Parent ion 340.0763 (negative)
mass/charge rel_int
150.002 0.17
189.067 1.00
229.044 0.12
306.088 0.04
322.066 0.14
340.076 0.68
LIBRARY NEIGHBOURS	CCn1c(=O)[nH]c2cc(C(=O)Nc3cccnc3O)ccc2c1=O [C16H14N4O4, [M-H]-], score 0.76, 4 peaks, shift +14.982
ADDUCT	[M-H]-
FORMULA	C17H15N3O3S
SMILES	CNC(=O)c1cc(C)ccc1NC(=O)c1csc(-c2ccoc2)n1
INSTRUMENT	Bruker timsTOF Pro 2
COLLISION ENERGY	20 eV
CCS	181.3
